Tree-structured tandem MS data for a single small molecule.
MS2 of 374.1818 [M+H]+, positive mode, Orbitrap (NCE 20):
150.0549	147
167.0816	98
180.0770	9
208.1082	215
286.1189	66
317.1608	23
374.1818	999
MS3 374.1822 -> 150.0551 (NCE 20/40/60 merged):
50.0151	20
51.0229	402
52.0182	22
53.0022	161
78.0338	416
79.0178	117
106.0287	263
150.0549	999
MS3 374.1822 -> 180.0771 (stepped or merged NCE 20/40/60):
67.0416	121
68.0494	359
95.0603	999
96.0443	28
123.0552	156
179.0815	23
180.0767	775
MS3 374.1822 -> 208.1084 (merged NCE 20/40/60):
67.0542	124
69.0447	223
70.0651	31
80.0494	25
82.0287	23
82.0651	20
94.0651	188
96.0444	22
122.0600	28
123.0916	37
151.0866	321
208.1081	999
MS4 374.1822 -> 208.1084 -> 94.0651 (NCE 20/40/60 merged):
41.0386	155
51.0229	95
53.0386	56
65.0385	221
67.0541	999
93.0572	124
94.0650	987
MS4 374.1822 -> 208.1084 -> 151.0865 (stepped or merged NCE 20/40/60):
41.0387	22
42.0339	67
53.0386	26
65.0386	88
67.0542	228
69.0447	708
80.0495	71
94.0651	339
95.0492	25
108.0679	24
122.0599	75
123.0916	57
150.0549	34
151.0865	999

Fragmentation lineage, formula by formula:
C18H24N5O4+ -(C10H16N4O2)-> C8H8NO2+
C18H24N5O4+ -(C10H14N2O2)-> C8H10N3O2+
C18H24N5O4+ -(C8H10N2O2)-> C10H14N3O2+ -(C4H6N2O2)-> C6H8N+
C18H24N5O4+ -(C8H10N2O2)-> C10H14N3O2+ -(C2H3NO)-> C8H11N2O+
Q: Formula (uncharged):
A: C18H23N5O4
Q: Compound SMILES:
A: Cn1c(N2CCC(NCc3cc4c(cn3)OCCO4)C2)cc(=O)n(C)c1=O
